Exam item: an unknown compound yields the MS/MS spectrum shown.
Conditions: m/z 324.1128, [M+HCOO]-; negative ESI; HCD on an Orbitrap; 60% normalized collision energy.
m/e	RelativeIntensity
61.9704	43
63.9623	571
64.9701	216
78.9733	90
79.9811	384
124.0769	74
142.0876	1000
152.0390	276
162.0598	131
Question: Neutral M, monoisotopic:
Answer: 279.1140
Question: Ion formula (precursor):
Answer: C12H22NO7S-
Question: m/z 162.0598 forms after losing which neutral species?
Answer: C6H10O5
Question: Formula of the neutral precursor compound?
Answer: C11H21NO5S
Question: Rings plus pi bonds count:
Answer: 2
Question: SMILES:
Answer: COCC(C)S(=O)(=O)NC1CCC(C(=O)O)CC1
